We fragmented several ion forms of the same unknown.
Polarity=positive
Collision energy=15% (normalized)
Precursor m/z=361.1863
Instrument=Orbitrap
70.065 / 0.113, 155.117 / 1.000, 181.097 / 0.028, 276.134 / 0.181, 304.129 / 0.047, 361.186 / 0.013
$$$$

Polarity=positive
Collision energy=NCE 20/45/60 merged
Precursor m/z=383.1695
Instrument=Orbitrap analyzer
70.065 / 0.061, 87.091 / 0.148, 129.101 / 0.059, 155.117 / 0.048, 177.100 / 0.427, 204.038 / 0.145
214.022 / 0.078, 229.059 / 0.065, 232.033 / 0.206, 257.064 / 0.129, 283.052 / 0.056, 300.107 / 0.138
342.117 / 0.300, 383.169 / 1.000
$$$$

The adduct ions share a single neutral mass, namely 360.1790 from 361.1863 as [M+H]+, 360.1803 from 383.1695 as [M+Na]+.
1. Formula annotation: C18H24N4O4
2. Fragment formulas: from the [M+H]+ precursor, 304.129 C15H18N3O4+, 276.134 C14H18N3O3+, 155.117 C8H15N2O+, 70.065 C4H8N+
3. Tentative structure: NC(=O)COc1cccc(CNC(=O)N2CCCC2C(=O)NC2CC2)c1
